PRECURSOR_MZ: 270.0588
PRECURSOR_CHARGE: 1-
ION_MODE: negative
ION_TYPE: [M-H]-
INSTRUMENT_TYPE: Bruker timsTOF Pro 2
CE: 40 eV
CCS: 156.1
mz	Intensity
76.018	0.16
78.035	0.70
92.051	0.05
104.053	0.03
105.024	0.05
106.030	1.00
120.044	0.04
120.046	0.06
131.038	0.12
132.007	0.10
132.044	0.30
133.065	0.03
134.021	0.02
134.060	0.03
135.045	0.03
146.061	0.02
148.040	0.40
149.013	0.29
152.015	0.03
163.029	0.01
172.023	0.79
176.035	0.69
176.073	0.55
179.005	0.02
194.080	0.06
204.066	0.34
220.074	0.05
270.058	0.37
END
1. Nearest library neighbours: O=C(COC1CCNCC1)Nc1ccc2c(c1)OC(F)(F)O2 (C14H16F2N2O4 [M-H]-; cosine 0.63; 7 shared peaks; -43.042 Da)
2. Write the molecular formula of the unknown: C12H11F2NO4
3. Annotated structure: O1c2cc(NC(=O)C3CCCO3)ccc2OC1(F)F
4. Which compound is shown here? N-(2,2-difluoro-1,3-dioxaindan-5-yl)oxolane-2-carboxamide
